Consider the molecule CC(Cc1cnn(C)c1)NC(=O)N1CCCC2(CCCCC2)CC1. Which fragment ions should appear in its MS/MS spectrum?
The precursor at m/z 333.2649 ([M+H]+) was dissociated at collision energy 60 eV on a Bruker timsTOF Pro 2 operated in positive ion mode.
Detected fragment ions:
- TALL (> 30 %): 67.0544,81.0700,95.0609,95.0861,109.1018,123.0924
- MEDIUM (5–30 %): 79.0543,168.1750
Collision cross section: 183.8
